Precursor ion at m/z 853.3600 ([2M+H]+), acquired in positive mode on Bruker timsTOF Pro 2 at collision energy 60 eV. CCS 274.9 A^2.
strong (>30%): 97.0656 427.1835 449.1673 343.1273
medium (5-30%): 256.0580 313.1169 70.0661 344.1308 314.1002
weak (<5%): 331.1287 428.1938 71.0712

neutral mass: 426.1766
formula: C21H25F3N2O4
precursor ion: C42H51F6N4O8+
smiles: CC1CN(C(=O)c2cc(N3CCCC3=O)cc(C(F)(F)F)c2)CC2(CCCOC2)O1
